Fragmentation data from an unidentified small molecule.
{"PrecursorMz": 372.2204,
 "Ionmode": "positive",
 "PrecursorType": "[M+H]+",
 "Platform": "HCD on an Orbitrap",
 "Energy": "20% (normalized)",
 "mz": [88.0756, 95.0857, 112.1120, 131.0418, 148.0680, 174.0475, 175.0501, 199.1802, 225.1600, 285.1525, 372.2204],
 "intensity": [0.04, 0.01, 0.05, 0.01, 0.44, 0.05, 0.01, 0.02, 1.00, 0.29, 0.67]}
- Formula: C17H27F2N5O2
- Suggested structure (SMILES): O=C(NCc1nccn1C(F)F)NCC1(N2CCOCC2)CCCCC1
